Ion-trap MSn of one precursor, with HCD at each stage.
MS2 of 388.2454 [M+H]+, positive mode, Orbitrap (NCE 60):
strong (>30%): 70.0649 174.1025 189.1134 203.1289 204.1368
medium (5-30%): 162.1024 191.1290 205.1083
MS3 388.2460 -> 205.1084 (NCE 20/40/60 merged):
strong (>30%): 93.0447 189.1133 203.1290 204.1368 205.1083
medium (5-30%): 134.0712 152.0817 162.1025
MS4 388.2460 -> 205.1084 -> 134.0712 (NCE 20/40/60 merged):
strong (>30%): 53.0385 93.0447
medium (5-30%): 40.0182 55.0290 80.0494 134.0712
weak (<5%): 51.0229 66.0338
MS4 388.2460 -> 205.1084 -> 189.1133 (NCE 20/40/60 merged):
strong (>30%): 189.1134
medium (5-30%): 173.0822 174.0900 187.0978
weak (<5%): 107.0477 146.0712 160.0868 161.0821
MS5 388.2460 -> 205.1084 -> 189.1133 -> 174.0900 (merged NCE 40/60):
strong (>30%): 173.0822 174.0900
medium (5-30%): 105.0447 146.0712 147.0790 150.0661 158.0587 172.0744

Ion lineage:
C19H30N7O2+ -(C9H17N3O)-> C10H13N4O+ -(C3H5NO)-> C7H8N3+
C19H30N7O2+ -(C9H17N3O)-> C10H13N4O+ -(O)-> C10H13N4+ -(CH3)-> C9H10N4+
Question: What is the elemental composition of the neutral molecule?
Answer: C19H29N7O2
Question: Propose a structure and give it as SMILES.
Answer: CCc1noc(CN(C)C(=O)c2nc(C)c(C)c(N3CCC(N(C)C)C3)n2)n1
